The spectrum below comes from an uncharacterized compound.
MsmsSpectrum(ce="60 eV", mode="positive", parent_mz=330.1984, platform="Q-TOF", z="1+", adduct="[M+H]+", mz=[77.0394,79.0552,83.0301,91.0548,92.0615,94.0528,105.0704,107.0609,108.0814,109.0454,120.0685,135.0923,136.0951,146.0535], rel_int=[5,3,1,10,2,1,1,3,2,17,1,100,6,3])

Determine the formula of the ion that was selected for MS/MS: C19H25FN3O+. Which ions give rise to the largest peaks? 109.0454 C7H6F+; 91.0548 C7H7+. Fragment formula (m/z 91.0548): C7H7+. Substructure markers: 109.0454 = fluorobenzyl; 91.0548 = benzyl/tropylium. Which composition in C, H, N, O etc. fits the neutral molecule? C19H24FN3O. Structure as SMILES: CC(CC(=O)NCc1cc2n(n1)CCCC2)Cc1cccc(F)c1.
